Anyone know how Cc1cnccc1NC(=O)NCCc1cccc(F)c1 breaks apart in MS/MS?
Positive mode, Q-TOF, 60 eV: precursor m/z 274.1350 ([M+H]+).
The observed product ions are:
80.0498 / 0.06; 82.0653 / 0.05; 92.0496 / 0.16; 93.0449 / 0.10; 94.0523 / 0.07; 108.0687 / 0.19; 109.0764 / 1.00; 135.0560 / 0.18.
